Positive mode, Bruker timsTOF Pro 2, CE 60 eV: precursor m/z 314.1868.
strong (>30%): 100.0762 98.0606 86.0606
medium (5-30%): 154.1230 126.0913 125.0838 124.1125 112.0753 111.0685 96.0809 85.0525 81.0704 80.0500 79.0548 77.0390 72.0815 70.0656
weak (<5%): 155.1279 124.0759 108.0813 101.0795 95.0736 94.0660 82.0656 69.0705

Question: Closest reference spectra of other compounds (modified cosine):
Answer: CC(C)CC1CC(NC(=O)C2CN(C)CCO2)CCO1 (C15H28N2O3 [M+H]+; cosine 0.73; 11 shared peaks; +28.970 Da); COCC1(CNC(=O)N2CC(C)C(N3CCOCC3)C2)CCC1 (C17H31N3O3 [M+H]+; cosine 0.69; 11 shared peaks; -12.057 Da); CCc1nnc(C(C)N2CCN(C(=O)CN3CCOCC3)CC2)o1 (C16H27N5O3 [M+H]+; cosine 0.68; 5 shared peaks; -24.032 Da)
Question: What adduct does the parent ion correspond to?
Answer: [M+H]+
Question: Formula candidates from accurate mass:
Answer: C10H25ClFN7O (+0.7 ppm), C18H23N3O2 (+1.6 ppm), C8H21F2N9O2 (+2.9 ppm), C11H20FN9O (+6.5 ppm), C13H29FNO4P (-7.3 ppm); 26 CHNOPSFCl formulas within 10 ppm
Question: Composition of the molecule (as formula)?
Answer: C18H23N3O2
Question: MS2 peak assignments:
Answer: 100.0762 C5H10NO+, 98.0606 C5H8NO+, 86.0606 C4H8NO+
Question: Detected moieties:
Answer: tertiary amine, benzene ring, morpholine
Question: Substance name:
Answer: 3-(cyclopropylmethyl)-4-[2-(3-phenyl-1,2,4-oxadiazol-5-yl)ethyl]morpholine
Question: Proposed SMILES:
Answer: c1ccc(-c2noc(CCN3CCOCC3CC3CC3)n2)cc1
